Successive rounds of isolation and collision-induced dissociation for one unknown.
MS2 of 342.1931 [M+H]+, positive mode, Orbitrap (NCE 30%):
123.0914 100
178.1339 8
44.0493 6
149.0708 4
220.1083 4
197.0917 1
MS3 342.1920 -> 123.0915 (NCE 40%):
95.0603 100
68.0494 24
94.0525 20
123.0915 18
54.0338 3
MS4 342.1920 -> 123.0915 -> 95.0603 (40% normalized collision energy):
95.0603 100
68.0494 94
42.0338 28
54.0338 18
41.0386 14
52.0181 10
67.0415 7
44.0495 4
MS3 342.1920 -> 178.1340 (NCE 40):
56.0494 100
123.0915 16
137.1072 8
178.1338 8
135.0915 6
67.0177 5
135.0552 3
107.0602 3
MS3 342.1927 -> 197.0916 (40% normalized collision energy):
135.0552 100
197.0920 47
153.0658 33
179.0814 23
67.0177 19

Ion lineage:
C18H24N5O2+ -(C11H13N3O2)-> C7H11N2+ -(C2H4)-> C5H7N2+
C18H24N5O2+ -(C8H8N2O2)-> C10H16N3+
Formula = C18H23N5O2
Smiles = CCn1cnc2c1CCN(C(C)C(=O)Nc1ccc(C(N)=O)cc1)C2
